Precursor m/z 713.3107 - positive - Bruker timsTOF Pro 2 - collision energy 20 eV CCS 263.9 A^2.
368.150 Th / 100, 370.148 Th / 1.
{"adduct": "[2M+Na]+", "formula": "C17H20FN5O2", "rdbe": "10"}
